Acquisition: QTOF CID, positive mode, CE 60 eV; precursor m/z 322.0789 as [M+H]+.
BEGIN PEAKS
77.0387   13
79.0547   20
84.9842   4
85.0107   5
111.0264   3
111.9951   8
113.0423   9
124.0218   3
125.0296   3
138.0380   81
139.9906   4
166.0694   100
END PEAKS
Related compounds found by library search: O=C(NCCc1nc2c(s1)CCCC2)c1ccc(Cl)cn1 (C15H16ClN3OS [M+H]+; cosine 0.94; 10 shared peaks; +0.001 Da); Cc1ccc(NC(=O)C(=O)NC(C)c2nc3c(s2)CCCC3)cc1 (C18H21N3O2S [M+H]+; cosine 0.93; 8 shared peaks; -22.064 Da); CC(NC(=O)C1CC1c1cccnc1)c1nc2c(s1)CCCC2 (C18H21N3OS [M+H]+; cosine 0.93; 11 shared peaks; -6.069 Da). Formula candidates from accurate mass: C15H16ClN3OS (+4.2 ppm), C10H8FN9O3 (-5.6 ppm), C11H6F3N9 (+5.6 ppm), C10H21Cl2NO6 (-9.2 ppm); 75 CHNOPSFCl formulas within 10 ppm. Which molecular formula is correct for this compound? C15H16ClN3OS. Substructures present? amide, pyridine, thiazole, aryl chloride. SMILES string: O=C(NCCc1nc2c(s1)CCCC2)c1ccncc1Cl. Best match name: 3-chloro-N-[2-(4,5,6,7-tetrahydro-1,3-benzothiazol-2-yl)ethyl]pyridine-4-carboxamide.
